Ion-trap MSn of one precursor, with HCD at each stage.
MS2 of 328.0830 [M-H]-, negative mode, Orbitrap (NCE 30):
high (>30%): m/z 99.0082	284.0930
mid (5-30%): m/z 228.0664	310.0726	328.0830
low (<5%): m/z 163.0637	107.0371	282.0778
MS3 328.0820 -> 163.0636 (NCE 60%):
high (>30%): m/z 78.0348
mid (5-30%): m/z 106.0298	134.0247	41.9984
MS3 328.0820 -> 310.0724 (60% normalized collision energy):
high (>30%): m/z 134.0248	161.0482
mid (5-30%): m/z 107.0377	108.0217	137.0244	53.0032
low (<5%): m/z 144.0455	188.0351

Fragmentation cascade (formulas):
C17H14NO6- -(C8H5O4)-> C9H9NO2-
C17H14NO6- -(H2O)-> C17H12NO5-
Top-ranked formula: C17H15NO6
Canonical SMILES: O=C(O)CCC(=O)Nc1ccc(Oc2ccc3c(c2)OCO3)cc1
